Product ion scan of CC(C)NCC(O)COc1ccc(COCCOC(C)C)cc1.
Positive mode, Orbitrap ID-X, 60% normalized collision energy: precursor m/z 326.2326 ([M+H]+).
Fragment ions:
big peaks (30-100%): 107.0491 74.0599 72.0806 56.0494 | mid-size peaks (5-30%): 133.0647 116.1069 98.0962 91.0541 89.0384 58.0650 45.0334
